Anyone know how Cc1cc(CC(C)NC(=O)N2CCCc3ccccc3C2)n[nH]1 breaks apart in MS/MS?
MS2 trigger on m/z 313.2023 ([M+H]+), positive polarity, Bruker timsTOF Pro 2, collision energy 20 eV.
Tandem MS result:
Major: 148.1125 [C10H14N+] 166.0980 [C8H12N3O+]. Moderate: 105.0703 [C8H9+] 123.0921 [C7H11N2+] 313.2029 [C18H25N4O+]. Minor: 131.0861 [C10H11+].
